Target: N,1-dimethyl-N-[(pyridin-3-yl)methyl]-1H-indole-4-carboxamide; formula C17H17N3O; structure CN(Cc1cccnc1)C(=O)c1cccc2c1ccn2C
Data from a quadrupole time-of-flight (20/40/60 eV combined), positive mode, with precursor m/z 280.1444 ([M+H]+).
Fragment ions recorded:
Intense (>30%): 158.0609 / 130.0655
Moderate (5-30%): 280.1449 / 103.0548 / 92.0500 / 77.0392
Faint (<5%): 249.1025 / 223.1231 / 128.0500 / 94.0656
Collision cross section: 172.5
